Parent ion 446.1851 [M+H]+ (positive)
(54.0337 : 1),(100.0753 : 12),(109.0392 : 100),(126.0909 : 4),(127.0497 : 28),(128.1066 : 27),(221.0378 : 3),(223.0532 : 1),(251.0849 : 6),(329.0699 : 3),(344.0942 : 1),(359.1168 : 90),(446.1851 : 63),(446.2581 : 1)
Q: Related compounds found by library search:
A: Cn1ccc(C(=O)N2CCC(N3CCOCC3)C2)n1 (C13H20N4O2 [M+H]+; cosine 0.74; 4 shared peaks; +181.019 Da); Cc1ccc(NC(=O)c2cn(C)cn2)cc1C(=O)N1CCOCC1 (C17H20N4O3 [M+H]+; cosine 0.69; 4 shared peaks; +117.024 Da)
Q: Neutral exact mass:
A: 445.1784
Q: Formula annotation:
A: C21H27N5O4S
Q: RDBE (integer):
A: 11
Q: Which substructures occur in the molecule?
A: amide, methoxy, tertiary amine, benzene ring, morpholine, pyrazole, thiazole
Q: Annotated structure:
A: c1cn(C)nc1C(=O)N(CCCN1CCOCC1)c1nc2c(OC)ccc(OC)c2s1
Q: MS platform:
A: Orbitrap ID-X
Q: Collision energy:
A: merged NCE 20/30/60
